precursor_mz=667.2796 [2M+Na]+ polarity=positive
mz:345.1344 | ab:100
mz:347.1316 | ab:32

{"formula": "C17H23ClN2O2", "instrument": "Bruker timsTOF Pro 2", "collision_energy": "40 eV", "ccs": "252.5"}
